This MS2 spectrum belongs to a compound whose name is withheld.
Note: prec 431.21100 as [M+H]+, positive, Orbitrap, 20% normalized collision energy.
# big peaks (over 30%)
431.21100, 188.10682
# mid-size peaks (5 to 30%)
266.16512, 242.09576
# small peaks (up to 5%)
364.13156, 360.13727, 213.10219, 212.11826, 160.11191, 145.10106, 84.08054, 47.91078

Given [M+H]+, one obtains M = 431.21100 - 1.0073 = 430.2037 Da.
64 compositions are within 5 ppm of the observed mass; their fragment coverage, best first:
C22H30N4O3S -0.3 ppm, 97%
C20H24F2N8O -0.9 ppm, 97%
C22H27F5N2O -1.5 ppm, 97%
NOTE: C22H30N4O3S and C20H24F2N8O tie on coverage -> reporting C22H30N4O3S (-0.3 ppm, RDBE 10)
Major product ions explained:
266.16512 C17H20N3+, loss of C5H11NO3S
242.09576 C10H16N3O2S+, loss of C12H15NO
213.10219 C13H13N2O+, loss of C9H18N2O2S
212.11826 C13H14N3+, loss of C9H17NO3S
188.10682 C12H14NO+, loss of C10H17N3O2S
160.11191 C11H14N+, loss of C11H17N3O3S
84.08054 C5H10N+, loss of C17H21N3O3S; tetrahydropyridinium (piperidine type)
Here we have N-(CYCLOPROPYLMETHYL)-4-{[3,5-DIMETHYL-4-(PIPERIDINE-1-SULFONYL)-1H-PYRAZOL-1-YL]METHYL}BENZAMIDE, C22H30N4O3S, whose SMILES is Cc1nn(Cc2ccc(C(=O)NCC3CC3)cc2)c(C)c1S(=O)(=O)N1CCCCC1.
